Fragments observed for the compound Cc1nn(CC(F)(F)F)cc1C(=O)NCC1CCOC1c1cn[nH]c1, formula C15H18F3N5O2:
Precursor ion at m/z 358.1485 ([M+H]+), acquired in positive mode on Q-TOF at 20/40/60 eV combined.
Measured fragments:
    81.0447 / 328
    94.0657 / 129
    109.0763 / 73
    121.0764 / 230
    133.0764 / 189
    139.0871 / 999
    151.0872 / 824
    191.0430 / 755
